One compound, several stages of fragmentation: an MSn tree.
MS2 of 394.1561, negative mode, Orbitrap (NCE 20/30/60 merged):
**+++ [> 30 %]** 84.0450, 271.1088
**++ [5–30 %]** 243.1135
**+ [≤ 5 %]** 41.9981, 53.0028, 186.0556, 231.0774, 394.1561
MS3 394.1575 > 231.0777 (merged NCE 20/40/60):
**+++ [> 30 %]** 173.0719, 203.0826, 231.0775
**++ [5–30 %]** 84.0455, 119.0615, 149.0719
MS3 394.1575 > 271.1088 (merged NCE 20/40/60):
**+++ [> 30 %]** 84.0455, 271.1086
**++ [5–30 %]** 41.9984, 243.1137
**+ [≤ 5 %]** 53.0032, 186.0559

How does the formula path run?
C22H21FN3O3- -(C10H10FN)-> C12H11N2O3-
C22H21FN3O3- -(C7H6FN)-> C15H15N2O3-
1. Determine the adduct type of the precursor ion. [M-H]-
2. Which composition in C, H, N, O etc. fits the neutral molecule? C22H22FN3O3
3. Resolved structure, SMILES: O=C(Nc1ccc(CN2CCCC2=O)cc1)C1CC(=O)N(c2ccccc2F)C1
